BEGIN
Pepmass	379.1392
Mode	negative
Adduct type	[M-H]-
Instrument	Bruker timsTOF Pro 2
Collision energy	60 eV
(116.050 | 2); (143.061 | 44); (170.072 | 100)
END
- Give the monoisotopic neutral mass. 380.1460
- Formula: C18H19F3N4O2
- Precursor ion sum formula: C18H18F3N4O2-
- Formula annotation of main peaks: 170.072 C10H8N3-
- Degree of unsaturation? 10
- Which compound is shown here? 1-(2-phenylpyrimidin-5-yl)-3-[1,1,1-trifluoro-3-(oxolan-2-yl)propan-2-yl]urea
- Give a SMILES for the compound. O=C(Nc1cnc(-c2ccccc2)nc1)NC(CC1CCCO1)C(F)(F)F
